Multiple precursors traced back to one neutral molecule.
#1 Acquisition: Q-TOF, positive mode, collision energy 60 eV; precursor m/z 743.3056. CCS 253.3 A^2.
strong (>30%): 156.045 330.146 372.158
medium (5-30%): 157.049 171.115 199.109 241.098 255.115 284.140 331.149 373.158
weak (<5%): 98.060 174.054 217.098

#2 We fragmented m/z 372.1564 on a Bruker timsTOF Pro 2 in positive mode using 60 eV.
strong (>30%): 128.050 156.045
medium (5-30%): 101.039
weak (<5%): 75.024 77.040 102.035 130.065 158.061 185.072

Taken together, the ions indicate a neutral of 371.1492 from 743.3056 as [2M+H]+, 371.1491 from 372.1564 as [M+H]+.
{"formula": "C19H21N3O5", "fragments": "from the [M+H]+ precursor, 156.045 C10H6NO+; 130.065 C9H8N+; 128.050 C9H6N+", "smiles": "CC(=O)N(CC(=O)O)CC1CN(C(=O)c2ccc3ncccc3c2)CCO1"}
